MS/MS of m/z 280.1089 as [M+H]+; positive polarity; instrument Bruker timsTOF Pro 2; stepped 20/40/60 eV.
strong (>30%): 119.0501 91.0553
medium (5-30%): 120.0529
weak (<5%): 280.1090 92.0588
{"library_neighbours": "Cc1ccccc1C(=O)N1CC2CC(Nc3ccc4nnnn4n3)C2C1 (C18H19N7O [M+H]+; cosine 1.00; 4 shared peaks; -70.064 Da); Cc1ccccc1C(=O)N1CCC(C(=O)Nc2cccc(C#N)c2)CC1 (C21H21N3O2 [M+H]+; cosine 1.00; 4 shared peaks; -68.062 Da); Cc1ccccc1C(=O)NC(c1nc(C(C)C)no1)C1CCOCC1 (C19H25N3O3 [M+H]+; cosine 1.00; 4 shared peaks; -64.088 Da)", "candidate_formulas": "C10H19Cl2N5 (-0.5 ppm), C9H13N9S (+0.6 ppm), C16H13N3O2 (+3.0 ppm), C8H17F4N3OS (-4.4 ppm); 25 CHNOPSFCl formulas within 10 ppm", "formula": "C16H13N3O2", "precursor_ion": "C16H14N3O2+", "smiles": "Cc1ccccc1C(=O)Nc1nonc1-c1ccccc1"}
